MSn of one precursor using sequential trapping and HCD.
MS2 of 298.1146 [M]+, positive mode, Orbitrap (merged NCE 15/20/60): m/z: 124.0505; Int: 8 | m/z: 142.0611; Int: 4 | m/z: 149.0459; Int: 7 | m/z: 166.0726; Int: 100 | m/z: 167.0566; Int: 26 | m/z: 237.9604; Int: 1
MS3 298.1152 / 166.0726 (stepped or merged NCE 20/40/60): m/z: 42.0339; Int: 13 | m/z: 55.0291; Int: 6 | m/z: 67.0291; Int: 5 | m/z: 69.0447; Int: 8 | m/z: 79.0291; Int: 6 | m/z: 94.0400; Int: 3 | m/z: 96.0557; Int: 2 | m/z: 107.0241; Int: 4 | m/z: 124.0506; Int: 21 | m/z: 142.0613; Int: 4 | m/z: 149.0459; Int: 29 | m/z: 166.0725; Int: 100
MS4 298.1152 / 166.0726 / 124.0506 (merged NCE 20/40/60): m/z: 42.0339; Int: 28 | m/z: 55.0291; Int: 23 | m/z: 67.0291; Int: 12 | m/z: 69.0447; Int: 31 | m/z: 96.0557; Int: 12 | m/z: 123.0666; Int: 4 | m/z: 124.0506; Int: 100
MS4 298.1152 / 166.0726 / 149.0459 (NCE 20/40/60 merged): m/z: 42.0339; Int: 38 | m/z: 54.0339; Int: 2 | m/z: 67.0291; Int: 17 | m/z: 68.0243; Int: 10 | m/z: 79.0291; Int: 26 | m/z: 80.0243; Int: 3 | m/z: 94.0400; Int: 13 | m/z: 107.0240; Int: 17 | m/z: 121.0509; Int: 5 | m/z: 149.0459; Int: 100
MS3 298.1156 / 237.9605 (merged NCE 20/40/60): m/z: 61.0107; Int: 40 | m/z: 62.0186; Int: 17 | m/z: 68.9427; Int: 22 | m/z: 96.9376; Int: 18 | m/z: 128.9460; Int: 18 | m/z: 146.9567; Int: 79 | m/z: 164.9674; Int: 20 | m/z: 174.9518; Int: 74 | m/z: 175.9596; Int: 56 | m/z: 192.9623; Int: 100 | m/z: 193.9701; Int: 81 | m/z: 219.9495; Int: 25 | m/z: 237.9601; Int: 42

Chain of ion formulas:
C11H16N5O5+, minus C5H8O4 gives C6H8N5O+, minus CH2N2 gives C5H6N3O+
C11H16N5O5+, minus C5H8O4 gives C6H8N5O+, minus H3N gives C6H5N4O+
Q: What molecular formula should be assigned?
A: C11H16N5O5+
Q: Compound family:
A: Nucleosides, nucleotides, and analogues > Purine nucleosides
Q: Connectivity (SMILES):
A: Cn1c[n+](C2OC(CO)C(O)C2O)c2[nH]c(N)nc(=O)c21
